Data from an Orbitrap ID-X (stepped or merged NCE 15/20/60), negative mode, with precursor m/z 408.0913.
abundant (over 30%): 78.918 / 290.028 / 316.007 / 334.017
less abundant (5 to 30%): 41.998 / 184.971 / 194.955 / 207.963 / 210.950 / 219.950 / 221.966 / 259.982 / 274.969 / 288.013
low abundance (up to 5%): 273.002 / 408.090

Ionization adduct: [M-H]-. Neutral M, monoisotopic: 409.1001. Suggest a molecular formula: C18H24BrN3O3. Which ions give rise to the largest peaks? 334.017 C14H13BrN3O2-; 316.007 C14H11BrN3O-; 290.028 C13H13BrN3-; 219.950 C8H3BrN3-; 78.918 Br-. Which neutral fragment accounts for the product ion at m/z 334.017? C4H10O. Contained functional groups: amide; aniline nitrogen; carbamate; benzene ring; piperidine; pyrrolidine; aryl bromide. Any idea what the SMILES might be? CC(C)(C)OC(=O)N1C2CCC(C2)C1C(=O)Nc1ccc(Br)cc1N.
